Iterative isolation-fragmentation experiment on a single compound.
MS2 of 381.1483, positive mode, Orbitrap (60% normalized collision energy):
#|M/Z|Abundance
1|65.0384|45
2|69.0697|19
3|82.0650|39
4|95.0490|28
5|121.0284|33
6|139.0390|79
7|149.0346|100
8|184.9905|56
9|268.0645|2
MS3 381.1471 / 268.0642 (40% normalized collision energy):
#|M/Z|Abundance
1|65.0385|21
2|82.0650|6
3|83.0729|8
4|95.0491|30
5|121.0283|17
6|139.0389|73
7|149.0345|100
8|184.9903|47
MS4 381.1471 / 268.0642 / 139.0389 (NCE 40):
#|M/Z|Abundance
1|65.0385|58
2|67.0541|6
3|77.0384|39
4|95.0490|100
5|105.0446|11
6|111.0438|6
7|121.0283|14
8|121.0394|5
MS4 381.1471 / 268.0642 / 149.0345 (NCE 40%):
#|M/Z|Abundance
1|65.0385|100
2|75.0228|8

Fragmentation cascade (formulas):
C18H25N2O5S+, minus C6H11NO gives C12H14NO4S+
1. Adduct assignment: [M+H]+
2. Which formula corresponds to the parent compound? C18H24N2O5S
3. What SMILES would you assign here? C=CCC(C)NC(=O)C1CCN(S(=O)(=O)c2ccc(C(=O)O)cc2)CC1
